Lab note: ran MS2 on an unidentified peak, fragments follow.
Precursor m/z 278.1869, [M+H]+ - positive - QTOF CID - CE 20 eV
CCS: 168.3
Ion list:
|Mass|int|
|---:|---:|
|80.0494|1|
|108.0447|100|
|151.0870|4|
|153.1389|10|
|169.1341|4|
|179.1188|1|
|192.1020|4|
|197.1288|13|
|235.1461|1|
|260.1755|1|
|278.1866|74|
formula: C15H23N3O2
smiles: Cn1cccc1C(=O)N1CCN(C2CCCC2O)CC1
